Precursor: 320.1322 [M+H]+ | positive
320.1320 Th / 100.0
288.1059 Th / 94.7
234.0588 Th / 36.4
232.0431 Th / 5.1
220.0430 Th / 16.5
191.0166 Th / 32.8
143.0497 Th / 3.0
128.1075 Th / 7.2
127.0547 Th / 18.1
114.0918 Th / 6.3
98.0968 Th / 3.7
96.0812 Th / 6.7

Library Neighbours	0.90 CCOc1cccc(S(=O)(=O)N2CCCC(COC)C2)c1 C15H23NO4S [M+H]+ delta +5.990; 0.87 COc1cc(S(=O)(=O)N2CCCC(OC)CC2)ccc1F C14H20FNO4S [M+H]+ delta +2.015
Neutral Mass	319.1242
Formula	C17H21NO3S
Precursor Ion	C17H22NO3S+
Fragments	288.1059 C16H18NO2S+, 234.0588 C12H12NO2S+, 220.0430 C11H10NO2S+, 191.0166 C10H7O2S+, 128.1075 C7H14NO+, 127.0547 C10H7+, 114.0918 C6H12NO+, 96.0812 C6H10N+
Rdbe	8
Smiles	COCC1CCCN(S(=O)(=O)c2cccc3ccccc23)C1
Instrument	Bruker timsTOF Pro 2
Collision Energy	20 eV
Ccs	165.3
